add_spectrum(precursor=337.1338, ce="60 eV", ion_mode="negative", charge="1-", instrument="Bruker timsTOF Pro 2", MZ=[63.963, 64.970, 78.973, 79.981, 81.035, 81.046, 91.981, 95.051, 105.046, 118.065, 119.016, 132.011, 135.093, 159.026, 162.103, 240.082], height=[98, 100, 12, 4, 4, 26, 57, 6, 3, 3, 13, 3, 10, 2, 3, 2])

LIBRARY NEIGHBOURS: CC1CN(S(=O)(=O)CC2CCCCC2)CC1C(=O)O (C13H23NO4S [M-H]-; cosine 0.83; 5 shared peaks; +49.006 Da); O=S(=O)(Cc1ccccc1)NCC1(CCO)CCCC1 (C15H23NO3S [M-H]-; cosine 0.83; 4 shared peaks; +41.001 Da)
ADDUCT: [M-H]-
CANDIDATE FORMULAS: C15H22N4O3S (-0.5 ppm), C9H21F3N4O6 (-0.7 ppm), C13H16F2N8O (-1.3 ppm), C9H23N8O2PS (+2.5 ppm), C14H26O7S (+3.4 ppm); 54 CHNOPSFCl formulas within 10 ppm
FORMULA: C15H22N4O3S
SMILES: Cn1nccc1C1OCCCC1CNS(=O)(=O)CC1(C#N)CC1
